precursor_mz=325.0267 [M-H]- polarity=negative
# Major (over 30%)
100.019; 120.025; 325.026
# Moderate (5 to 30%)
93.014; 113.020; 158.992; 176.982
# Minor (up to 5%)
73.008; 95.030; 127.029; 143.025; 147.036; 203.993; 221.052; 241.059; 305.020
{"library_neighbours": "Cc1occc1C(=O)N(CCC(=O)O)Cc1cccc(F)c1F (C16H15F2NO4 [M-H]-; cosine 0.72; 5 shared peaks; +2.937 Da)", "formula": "C14H9F3N2O2S", "smiles": "N#Cc1ccc(F)c(CNS(=O)(=O)c2cc(F)ccc2F)c1", "name": "N-[(5-cyano-2-fluorophenyl)methyl]-2,5-difluorobenzene-1-sulfonamide", "instrument": "Bruker timsTOF Pro 2", "collision_energy": "20/40/60 eV combined", "ccs": "165.5"}
